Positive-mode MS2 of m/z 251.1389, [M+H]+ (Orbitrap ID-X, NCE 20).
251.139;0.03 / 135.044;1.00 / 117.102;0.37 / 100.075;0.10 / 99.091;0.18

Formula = C13H18N2O3
Fragments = 135.044 C8H7O2+, 117.102 C5H13N2O+, 100.075 C5H10NO+, 99.091 C5H11N2+
Smiles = Cc1cc(C(=O)NCCCCC(N)=O)ccc1O
